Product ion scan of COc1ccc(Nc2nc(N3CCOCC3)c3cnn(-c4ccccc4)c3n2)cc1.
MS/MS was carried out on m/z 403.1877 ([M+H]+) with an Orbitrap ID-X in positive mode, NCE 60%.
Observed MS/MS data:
mass/charge:
44.0493,70.0648,88.0751,108.0562,122.0592,123.0676,184.0867,211.0973,223.0849,291.1236,300.0879,303.1390,315.1342,316.1187,329.1516,331.1325,343.1295,359.1608,388.1650,403.1876
Abund:
38.0,32.3,64.8,46.1,33.6,34.7,35.8,76.2,31.7,30.8,60.5,28.0,40.0,86.0,26.7,33.4,50.5,100.0,33.9,82.1
label:
C2H6N+,C4H8N+,C4H10NO+,-,-,-,-,-,C12H9N5+,-,C17H10N5O+,-,C18H15N6+,C18H14N5O+,C19H17N6+,-,C19H15N6O+,C20H19N6O+,C21H20N6O2+,C22H23N6O2+
